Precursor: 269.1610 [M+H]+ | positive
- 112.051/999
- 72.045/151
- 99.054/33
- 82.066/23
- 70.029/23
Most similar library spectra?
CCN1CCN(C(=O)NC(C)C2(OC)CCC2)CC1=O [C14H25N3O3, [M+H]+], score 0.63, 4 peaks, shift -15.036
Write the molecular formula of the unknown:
C12H20N4O3
Major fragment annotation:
112.051 C4H6N3O+, 72.045 C3H6NO+
Which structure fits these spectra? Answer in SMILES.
c1(=O)n(C)cnn1CC(=O)N1CCOCC1(C)CC
Substance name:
1-[2-(3-ethyl-3-methylmorpholin-4-yl)-2-oxoethyl]-4-methyl-4,5-dihydro-1H-1,2,4-triazol-5-one
Instrument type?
Bruker timsTOF Pro 2
Collision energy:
60 eV
CCS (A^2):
159.1
